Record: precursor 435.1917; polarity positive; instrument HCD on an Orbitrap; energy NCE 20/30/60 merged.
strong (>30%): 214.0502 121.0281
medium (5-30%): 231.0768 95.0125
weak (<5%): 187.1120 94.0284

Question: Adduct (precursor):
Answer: [M+H]+
Question: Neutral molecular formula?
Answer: C25H26N2O5
Question: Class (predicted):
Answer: Benzenoids > Benzene and substituted derivatives > Anilides
Question: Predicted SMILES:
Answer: COc1ccc(C2(CNC(=O)c3ccc(NC(=O)c4ccco4)cc3)CCOCC2)cc1
Question: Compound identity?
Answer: JW 55
